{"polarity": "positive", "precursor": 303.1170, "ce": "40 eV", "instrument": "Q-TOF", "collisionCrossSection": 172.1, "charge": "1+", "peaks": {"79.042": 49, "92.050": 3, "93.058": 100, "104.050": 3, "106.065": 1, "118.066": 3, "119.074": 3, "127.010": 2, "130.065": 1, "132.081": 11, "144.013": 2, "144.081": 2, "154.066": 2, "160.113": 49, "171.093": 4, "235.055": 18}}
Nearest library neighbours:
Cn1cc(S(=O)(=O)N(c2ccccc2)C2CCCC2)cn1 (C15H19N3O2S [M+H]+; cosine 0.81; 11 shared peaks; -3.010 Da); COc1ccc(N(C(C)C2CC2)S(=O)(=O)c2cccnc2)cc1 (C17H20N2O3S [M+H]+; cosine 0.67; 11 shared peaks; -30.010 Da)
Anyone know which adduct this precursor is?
[M+H]+
Possible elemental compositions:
C12H21ClF2O4 (+0.3 ppm), C9H18N8S2 (+0.5 ppm), C14H12F2N6 (+1.9 ppm), C16H18N2O2S (+2.7 ppm), C12H24ClFO3S (-7.1 ppm); 48 CHNOPSFCl formulas within 10 ppm
Elemental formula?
C16H18N2O2S
Which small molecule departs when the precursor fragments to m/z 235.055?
C5H8
Which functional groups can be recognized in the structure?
aniline nitrogen, sulfonamide, benzene ring, pyridine
Assigned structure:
O=S(=O)(c1cccnc1)N(c1ccccc1)C1CCCC1
